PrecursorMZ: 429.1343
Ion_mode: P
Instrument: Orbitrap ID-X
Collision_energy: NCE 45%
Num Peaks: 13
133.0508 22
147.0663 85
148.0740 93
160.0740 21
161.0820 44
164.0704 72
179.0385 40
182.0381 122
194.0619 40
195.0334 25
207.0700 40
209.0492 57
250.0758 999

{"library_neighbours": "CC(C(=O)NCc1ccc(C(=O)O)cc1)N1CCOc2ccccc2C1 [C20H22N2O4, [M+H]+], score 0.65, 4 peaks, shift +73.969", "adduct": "[M+H]+", "formula": "C19H20N6O4S", "precursor_ion": "C19H21N6O4S+", "fragments": "250.0758 C10H12N5OS+; 164.0704 C9H10NO2+", "smiles": "O=C(Cn1nc2c(N3CCSCC3)nccn2c1=O)Nc1ccc2c(c1)OCCO2"}
